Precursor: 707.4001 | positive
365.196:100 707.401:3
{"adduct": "[2M+Na]+", "neutral_mass": "342.2056", "formula": "C19H26N4O2", "fragments": "365.196 C19H26N4NaO2+", "instrument": "Bruker timsTOF Pro 2", "collision_energy": "20 eV", "ccs": "264.6"}
